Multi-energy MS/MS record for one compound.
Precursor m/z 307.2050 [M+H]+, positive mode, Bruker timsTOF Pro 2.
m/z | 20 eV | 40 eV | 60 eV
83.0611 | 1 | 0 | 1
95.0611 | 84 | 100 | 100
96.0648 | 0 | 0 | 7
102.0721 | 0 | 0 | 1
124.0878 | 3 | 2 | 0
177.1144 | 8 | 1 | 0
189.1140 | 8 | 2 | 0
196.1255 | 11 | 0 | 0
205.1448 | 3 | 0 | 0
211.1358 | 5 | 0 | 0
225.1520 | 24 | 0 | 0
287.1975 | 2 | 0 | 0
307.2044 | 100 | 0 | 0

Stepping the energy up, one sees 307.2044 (C15H24FN6+) lose its lead to 95.0611 (C5H7N2+).
{"formula": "C15H23FN6", "smiles": "c1(CNCC2CC(F)CN2Cc2nccn2C)cncn1C"}
